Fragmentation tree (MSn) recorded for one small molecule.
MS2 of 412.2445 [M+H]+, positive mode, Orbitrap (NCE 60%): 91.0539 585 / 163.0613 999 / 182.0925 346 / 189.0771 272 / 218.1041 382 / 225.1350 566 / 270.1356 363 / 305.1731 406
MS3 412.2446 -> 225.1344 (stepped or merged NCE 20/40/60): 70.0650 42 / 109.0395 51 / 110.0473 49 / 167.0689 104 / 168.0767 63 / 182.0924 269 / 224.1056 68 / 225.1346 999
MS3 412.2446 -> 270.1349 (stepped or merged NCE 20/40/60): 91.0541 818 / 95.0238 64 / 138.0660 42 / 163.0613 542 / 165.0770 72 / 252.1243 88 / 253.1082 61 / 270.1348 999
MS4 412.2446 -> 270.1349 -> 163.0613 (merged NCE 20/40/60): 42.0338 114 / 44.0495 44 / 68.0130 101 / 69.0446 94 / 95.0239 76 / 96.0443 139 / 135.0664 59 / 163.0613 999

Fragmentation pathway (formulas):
C21H30N7O2+ -(C7H14N2O)-> C14H16N5O+ -(C7H9N)-> C7H7N4O+
1. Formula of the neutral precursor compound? C21H29N7O2
2. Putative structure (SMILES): CC(C)NC(=O)CN1CCN(c2ncc(C(=O)NCc3ccccc3)c(N)n2)CC1
3. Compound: 4-AMINO-N-BENZYL-2-(4-{[(PROPAN-2-YL)CARBAMOYL]METHYL}PIPERAZIN-1-YL)PYRIMIDINE-5-CARBOXAMIDE
